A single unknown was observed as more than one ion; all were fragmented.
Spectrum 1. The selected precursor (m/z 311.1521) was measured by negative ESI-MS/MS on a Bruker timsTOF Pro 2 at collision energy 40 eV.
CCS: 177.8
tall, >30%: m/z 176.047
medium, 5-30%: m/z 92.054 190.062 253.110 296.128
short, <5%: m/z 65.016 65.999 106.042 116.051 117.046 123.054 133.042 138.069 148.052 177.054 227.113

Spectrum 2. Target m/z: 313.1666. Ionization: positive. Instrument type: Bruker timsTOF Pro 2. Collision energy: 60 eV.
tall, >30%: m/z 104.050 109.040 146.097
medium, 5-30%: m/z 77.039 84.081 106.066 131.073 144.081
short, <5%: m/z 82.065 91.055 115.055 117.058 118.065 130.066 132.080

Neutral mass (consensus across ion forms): 312.1594 from 311.1521 as [M-H]-; 312.1593 from 313.1666 as [M+H]+
Formula	C17H20N4O2
Fragments	from the [M+H]+ precursor, 146.097 C10H12N+; 109.040 C5H5N2O+; 104.050 C7H6N+; 84.081 C5H10N+; 77.039 C6H5+
Smiles	Cc1cc(C(=O)N(C)C2CCCN(c3ccccc3)C2=O)[nH]n1
